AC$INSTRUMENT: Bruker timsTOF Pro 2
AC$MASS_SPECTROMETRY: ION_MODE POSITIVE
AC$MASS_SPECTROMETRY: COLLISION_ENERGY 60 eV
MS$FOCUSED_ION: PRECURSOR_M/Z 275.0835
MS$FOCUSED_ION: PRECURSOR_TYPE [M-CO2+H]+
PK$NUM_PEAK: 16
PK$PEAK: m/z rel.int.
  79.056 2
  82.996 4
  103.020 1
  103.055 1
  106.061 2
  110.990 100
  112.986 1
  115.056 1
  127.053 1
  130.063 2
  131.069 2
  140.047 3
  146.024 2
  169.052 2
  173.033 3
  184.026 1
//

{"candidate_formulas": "C15H14N2O4S (-4.3 ppm), C12H15ClF4O3 (+4.6 ppm), C12H15FN2O5S (-7.9 ppm), C17H16Cl2N2 (-9.4 ppm); 81 CHNOPSFCl formulas within 10 ppm", "formula": "C15H14N2O4S", "precursor_ion": "C14H15N2O2S+", "smiles": "COC(=O)CNC(=O)c1cccc(NC(=O)c2cccs2)c1"}
